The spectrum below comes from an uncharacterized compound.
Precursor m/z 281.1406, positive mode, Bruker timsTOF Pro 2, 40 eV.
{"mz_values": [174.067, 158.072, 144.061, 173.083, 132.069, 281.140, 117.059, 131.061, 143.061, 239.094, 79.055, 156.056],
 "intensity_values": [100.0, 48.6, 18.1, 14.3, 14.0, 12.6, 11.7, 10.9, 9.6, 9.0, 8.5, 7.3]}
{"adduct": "[M+H]+", "formula": "C16H16N4O", "name": "3-[5-({bicyclo[1.1.1]pentan-1-yl}methyl)-1,2,4-oxadiazol-3-yl]-2-methyl-2H-indazole", "smiles": "Cn1nc2ccccc2c1-c1noc(CC23CC(C2)C3)n1"}
